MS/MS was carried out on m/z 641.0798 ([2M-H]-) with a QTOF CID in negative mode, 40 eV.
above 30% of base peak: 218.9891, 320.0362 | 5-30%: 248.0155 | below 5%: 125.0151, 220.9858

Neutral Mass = 321.0438
Precursor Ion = C24H31Cl2N2O10S2-
Fragments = 320.0362 C12H15ClNO5S-; 248.0155 C9H11ClNO3S-; 218.9891 C8H8ClO3S-
Formula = C12H16ClNO5S
Rdbe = 5
Groups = carboxylic acid; methoxy; sulfonamide; benzene ring; aryl chloride
Name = 2-(N-methyl-5-chloro-4-methoxy-2-methylbenzenesulfonamido)propanoic acid
Smiles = COc1cc(C)c(S(=O)(=O)N(C)C(C)C(=O)O)cc1Cl
